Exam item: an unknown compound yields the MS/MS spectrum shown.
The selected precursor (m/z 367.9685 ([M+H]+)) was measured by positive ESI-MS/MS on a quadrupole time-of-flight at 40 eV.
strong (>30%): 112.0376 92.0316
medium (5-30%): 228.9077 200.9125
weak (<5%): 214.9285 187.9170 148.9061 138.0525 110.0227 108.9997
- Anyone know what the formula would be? C11H9BrF3N3OS
- Structural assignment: FC(F)(F)CN1CC(c2nc(-c3cc(Br)cs3)no2)C1
